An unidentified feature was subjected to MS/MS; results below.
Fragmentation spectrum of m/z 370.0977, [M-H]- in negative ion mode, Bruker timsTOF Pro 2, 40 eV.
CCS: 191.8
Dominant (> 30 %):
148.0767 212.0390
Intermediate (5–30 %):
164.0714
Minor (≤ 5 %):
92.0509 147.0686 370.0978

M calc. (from [M-H]-): 370.0977 + 1.0073 = 371.1050 Da
Of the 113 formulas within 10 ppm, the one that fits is C17H17N5O3S (-0.6 ppm, RDBE 12).
Identify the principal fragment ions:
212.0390 C9H10NO3S-, loss of C8H6N4
148.0767 C9H10NO-, loss of C8H6N4O2S
92.0509 C6H6N-, loss of C11H10N4O3S
Which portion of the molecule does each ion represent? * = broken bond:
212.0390 *S(=O)(=O)c1ccc(NC(=O)CC)cc1
148.0767 *c1ccc(NC(=O)CC)cc1
92.0509 *Nc1ccc(*)cc1
Everything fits CCC(=O)Nc1ccc(S(=O)(=O)Nc2cc(-c3ccncc3)n[nH]2)cc1, a C17H17N5O3S molecule.
